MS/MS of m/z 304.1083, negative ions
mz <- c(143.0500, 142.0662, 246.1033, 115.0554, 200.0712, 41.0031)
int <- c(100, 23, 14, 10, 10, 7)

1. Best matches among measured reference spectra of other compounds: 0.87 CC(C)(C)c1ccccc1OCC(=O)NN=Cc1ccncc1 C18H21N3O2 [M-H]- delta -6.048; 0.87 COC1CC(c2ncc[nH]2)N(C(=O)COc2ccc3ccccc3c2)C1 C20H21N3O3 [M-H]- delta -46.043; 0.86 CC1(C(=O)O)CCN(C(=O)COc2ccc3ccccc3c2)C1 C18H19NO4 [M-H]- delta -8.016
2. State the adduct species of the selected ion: [M-H]-
3. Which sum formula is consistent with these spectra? C18H15N3O2
4. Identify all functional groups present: amide, benzene ring, pyridine
5. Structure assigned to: 2-(1-Naphthyloxy)-N'-(3-pyridylmethylene)acethydrazide
6. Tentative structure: O=C(COc1cccc2ccccc12)NN=Cc1cccnc1
7. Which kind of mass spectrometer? Orbitrap ID-X, MSn scans merged into one pseudo-MS2
8. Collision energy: merged NCE 20/30/40/60
